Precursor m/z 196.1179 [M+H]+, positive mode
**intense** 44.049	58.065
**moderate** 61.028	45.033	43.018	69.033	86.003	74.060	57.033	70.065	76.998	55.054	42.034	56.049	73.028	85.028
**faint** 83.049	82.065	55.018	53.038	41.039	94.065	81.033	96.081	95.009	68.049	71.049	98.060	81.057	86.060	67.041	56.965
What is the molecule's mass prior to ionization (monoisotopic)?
195.1107
Which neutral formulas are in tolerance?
C7H17NO5 (-0.3 ppm)
What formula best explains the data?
C7H17NO5
m/z 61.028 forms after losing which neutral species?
C5H13NO3
To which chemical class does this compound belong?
Organooxygen compounds / Carbohydrates and carbohydrate conjugates
Annotated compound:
meglumine
Any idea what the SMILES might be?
OC(CO)C(O)C(O)C(O)CNC
Instrument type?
Orbitrap ID-X
Which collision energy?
60% (normalized)
